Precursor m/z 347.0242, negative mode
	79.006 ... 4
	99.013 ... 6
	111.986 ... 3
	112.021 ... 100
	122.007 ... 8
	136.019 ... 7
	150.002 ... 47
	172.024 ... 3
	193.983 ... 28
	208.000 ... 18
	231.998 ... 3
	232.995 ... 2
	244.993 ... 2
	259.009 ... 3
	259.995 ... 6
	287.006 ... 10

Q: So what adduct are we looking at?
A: [M-H]-
Q: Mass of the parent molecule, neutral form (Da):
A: 348.0311
Q: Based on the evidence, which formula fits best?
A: C14H12ClF3N2OS
Q: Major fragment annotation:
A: 287.006 C14H8ClN2OS-, 259.995 C13H7ClNOS-, 193.983 C9H5ClNS-, 150.002 C7H4NOS-, 112.021 C5H3FNO-
Q: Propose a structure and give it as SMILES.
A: O=C(CCC(F)(F)F)NCc1cnc(-c2ccc(Cl)cc2)s1
Q: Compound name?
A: N-{[2-(4-chlorophenyl)-1,3-thiazol-5-yl]methyl}-4,4,4-trifluorobutanamide
Q: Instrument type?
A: Bruker timsTOF Pro 2
Q: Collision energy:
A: 40 eV
Q: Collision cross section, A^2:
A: 179.2
